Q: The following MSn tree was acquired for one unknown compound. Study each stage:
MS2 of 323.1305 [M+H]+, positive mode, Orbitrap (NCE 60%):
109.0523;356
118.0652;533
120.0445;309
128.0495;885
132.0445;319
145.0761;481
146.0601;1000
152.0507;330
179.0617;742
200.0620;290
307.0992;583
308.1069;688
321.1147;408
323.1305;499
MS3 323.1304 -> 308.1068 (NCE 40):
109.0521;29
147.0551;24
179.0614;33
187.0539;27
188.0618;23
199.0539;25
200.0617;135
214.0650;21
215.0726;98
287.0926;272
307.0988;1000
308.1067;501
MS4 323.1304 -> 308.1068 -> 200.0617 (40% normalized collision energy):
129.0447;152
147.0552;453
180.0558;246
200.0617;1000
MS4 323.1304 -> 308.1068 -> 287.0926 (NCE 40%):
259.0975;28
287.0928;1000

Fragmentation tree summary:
C18H16FN4O+ -(CH3)-> C17H13FN4O+ -(C6H6NO)-> C11H7FN3+
C18H16FN4O+ -(CH3)-> C17H13FN4O+ -(FH2)-> C17H11N4O+
Q: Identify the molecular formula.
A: C18H15FN4O
Q: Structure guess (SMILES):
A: N1(c2ncc(F)c(Nc3ccc(O)cc3)n2)CCc2ccccc21
